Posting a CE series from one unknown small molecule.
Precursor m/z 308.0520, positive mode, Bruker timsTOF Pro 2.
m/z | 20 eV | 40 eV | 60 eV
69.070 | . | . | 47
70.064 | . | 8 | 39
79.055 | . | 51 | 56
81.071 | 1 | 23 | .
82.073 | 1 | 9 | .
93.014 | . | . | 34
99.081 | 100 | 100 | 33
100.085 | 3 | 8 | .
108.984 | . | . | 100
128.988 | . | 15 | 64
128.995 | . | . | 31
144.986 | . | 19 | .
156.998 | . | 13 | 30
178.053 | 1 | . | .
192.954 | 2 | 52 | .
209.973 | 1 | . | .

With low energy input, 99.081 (C6H11O+) is the prominent product ion; with high energy input, 108.984 (C6H2Cl+) is.
{"adduct": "[M+H]+", "fragments": "192.954 C6H3ClFO2S+; 128.988 C4H3NO2S+; 108.984 C6H2Cl+; 99.081 C6H11O+; 93.014 C6H2F+; 81.071 C6H9+; 70.064 C4H8N+; 69.070 C5H9+", "formula": "C12H15ClFNO3S", "smiles": "CC(NS(=O)(=O)c1c(F)cccc1Cl)C1CCCO1"}
